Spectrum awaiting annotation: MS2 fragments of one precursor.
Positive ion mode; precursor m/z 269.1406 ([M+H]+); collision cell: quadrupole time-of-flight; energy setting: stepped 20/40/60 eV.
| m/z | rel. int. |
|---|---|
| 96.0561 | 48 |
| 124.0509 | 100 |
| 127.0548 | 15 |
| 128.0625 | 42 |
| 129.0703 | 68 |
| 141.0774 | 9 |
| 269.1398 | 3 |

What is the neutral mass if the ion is [M+H]+? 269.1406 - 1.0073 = 268.1333 Da.
Accurate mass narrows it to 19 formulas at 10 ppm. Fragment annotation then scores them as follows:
C12H17FN4O2 -0.9 ppm, 95%
C15H16N4O +3.4 ppm, 100%
C12H20N4OS -9.2 ppm, 95%
Best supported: C15H16N4O, mass error +3.4 ppm, RDBE 10.
Breaking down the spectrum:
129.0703 C10H9+, loss of C5H8N4O
128.0625 C10H8+, loss of C5H9N4O
127.0548 C10H7+, loss of C5H10N4O
124.0509 C5H6N3O+, loss of C10H11N
96.0561 C4H6N3+, loss of C11H11NO
Annotation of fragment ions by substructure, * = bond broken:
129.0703 *C1CCC(*)c2ccccc21
128.0625 *C1CCC(*)c2ccccc21
127.0548 *C1CCC(*)c2ccccc21
124.0509 *C(=O)CCc1nnc[nH]1
Confirmed: [nH]1cnnc1CCC(=O)N1C2CCC1c1ccccc12 (C15H16N4O).
